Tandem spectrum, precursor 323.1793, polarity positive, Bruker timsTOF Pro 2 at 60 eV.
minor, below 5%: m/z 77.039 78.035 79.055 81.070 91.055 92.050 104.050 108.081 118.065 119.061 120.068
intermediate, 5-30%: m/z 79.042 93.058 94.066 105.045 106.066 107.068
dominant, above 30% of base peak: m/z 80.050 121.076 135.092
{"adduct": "[M+H]+", "formula": "C17H26N2O2S", "name": "rac-1-[(1R,6R,7S)-bicyclo[4.2.0]octan-7-yl]-N-methyl-N-[1-(pyridin-4-yl)ethyl]methanesulfonamide", "smiles": "CC(c1ccncc1)N(C)S(=O)(=O)CC1CC2CCCCC21"}
